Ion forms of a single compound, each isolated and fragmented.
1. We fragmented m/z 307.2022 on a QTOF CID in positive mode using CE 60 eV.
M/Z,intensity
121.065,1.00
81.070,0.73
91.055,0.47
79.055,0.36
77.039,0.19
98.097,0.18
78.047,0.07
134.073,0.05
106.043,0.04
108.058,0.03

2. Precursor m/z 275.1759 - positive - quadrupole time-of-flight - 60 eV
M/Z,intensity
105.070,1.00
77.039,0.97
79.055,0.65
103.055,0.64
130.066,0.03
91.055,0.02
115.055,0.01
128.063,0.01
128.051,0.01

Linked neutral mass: 306.1949 from 307.2022 as [M+H]+, 306.1948 from 275.1759 as [M+H-CH3OH]+
formula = C17H26N2O3
fragments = from the [M+H-CH3OH]+ precursor, 105.070 C8H9+, 103.055 C8H7+, 79.055 C6H7+, 77.039 C6H5+
smiles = CC(Cc1cccc(OC)c1)NC(=O)NCC1CCCC1O
name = 3-[(2-hydroxycyclopentyl)methyl]-1-[1-(3-methoxyphenyl)propan-2-yl]urea
